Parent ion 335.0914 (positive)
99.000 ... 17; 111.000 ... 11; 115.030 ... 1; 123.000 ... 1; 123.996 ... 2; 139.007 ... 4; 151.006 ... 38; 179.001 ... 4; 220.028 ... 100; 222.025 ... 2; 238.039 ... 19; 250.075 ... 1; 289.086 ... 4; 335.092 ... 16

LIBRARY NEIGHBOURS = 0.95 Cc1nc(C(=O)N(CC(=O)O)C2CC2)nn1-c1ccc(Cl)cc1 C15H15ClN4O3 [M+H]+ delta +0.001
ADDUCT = [M+H]+
NEUTRAL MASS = 334.0833
FORMULA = C15H15ClN4O3
SMILES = Cc1nc(C(=O)N(CC(=O)O)C2CC2)nn1-c1ccccc1Cl
NAME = 2-{1-[1-(2-chlorophenyl)-5-methyl-1H-1,2,4-triazol-3-yl]-N-cyclopropylformamido}acetic acid
INSTRUMENT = Bruker timsTOF Pro 2
COLLISION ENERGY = 20/40/60 eV combined
CCS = 174.2
